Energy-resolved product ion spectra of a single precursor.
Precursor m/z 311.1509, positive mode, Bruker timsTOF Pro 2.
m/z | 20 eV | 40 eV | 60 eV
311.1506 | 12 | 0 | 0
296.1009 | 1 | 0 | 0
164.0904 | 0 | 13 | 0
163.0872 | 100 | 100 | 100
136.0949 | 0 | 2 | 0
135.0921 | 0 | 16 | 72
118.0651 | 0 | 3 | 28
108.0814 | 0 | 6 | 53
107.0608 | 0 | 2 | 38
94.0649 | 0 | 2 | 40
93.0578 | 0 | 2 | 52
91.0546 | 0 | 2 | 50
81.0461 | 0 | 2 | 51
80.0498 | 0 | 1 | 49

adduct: [M+H]+
fragments: 163.0872 C9H11N2O+; 135.0921 C8H11N2+; 118.0651 C8H8N+; 107.0608 C6H7N2+; 93.0578 C6H7N+; 91.0546 C7H7+; 81.0461 C4H5N2+
formula: C17H18N4O2
smiles: O=C1NCc2ccc(NC(=O)c3n[nH]c4c3CCCCC4)cc21
